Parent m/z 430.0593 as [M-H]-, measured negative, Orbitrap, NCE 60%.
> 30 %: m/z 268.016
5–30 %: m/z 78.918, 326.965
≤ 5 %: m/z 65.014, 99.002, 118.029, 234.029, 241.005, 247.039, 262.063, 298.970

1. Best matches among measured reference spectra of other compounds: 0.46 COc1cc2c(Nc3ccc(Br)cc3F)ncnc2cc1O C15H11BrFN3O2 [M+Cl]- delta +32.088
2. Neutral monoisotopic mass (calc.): 431.0664
3. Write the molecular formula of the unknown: C19H12F3N5O2S
4. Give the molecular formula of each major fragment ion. 268.016 C11H5F3N3S-
5. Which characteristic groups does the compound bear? amide; phenol; benzene ring; thiophene; pyrazole; pyrimidine; trifluoromethyl
6. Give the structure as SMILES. O=C(NN=Cc1cccc(O)c1)c1cc2nc(-c3cccs3)cc(C(F)(F)F)n2n1
